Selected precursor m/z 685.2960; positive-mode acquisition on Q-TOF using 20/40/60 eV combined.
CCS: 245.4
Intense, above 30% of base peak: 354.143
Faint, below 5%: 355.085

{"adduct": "[2M+Na]+", "formula": "C17H21N3O4"}
